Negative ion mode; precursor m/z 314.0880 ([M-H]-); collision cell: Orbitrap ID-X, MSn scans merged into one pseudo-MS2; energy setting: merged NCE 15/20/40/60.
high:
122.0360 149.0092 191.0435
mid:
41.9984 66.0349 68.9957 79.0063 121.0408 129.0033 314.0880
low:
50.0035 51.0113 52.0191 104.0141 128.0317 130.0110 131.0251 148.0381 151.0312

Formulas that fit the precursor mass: C13H17NO8 (-0.4 ppm), C12H12F3N5O2 (+3.1 ppm), C10H18FNO9 (-4.1 ppm), C17H15ClFN3 (+4.5 ppm); 25 CHNOPSFCl formulas within 5 ppm. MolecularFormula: C12H12F3N5O2. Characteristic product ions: 41.9984 = cyanate. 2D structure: Cc1cc(NC(=O)C(C)n2nc(C(F)(F)F)ccc2=O)n[nH]1.
